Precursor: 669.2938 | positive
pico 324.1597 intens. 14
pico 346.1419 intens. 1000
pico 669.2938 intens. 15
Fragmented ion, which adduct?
[2M+Na]+
Predicted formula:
C20H21NO3
Which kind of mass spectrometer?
Bruker timsTOF Pro 2
CE:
20/40/60 eV combined
Collision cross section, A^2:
252.5
